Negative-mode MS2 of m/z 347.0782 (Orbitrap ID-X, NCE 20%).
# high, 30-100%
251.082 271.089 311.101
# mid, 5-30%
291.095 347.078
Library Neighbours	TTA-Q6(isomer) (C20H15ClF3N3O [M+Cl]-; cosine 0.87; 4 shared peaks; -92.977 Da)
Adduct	[M+Cl]-
Formula	C15H15F3N2O2
Fragments	311.101 C15H14F3N2O2-, 291.095 C15H13F2N2O2-, 271.089 C15H12FN2O2-
Neutral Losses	ClH (hydrogen chloride) to 311.101
Smiles	N#CCCCNC(=O)C1Cc2ccccc2OC1C(F)(F)F
